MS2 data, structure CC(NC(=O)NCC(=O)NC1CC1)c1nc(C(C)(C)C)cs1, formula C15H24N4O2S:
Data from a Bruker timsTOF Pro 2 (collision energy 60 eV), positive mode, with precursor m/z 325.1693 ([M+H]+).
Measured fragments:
ms2 = [(153.061, 100, "C8H11NS+"), (152.054, 88, "C8H10NS+"), (168.085, 72, "C9H14NS+"), (138.038, 23, "C7H8NS+"), (112.022, 14, "C5H6NS+"), (154.051, 6), (155.057, 5), (170.081, 4), (125.030, 4, "C6H7NS+")]
